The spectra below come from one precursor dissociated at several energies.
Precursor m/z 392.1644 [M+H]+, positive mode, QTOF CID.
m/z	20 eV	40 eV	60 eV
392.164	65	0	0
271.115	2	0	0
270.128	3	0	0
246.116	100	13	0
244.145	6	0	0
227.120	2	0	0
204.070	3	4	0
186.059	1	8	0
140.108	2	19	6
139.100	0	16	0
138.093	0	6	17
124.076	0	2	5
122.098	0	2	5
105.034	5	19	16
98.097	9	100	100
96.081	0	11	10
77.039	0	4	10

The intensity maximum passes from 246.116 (C11H20NO3S+) at low energy to 98.097 (C6H12N+) at high energy.
{"fragments": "246.116 C11H20NO3S+, 140.108 C8H14NO+, 139.100 C8H13NO+, 138.093 C8H12NO+, 105.034 C7H5O+, 98.097 C6H12N+, 96.081 C6H10N+, 77.039 C6H5+", "formula": "C19H25N3O4S", "smiles": "CC(C)S(=O)(=O)CC(=O)N1CCCCCC1c1noc(-c2ccccc2)n1", "name": "1-[2-(5-phenyl-1,2,4-oxadiazol-3-yl)azepan-1-yl]-2-(propane-2-sulfonyl)ethan-1-one"}
